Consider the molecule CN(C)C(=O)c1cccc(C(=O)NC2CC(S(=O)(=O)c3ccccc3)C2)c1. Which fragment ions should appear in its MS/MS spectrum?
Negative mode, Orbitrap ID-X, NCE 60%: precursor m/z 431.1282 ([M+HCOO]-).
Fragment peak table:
44.998 36
63.962 28
93.034 9
141.001 100
